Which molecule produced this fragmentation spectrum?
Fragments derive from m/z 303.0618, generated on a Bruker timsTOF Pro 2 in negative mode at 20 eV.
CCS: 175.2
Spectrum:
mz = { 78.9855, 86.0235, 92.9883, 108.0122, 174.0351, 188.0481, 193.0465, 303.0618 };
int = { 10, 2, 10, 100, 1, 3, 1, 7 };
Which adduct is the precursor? [M-H]-
Write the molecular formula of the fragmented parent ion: C12H13F2N2O3S-
Top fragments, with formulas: 108.0122 C2H6NO2S-; 92.9883 CH3NO2S-; 78.9855 CH3O2S-
Write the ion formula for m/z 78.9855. CH3O2S-
Assigned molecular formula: C12H14F2N2O3S
Total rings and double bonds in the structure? 6
Proper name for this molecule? N-[2-(2,3-difluorophenyl)cyclopropyl]-2-(methylsulfamoyl)acetamide
Enter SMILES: CNS(=O)(=O)CC(=O)NC1CC1c1cccc(F)c1F
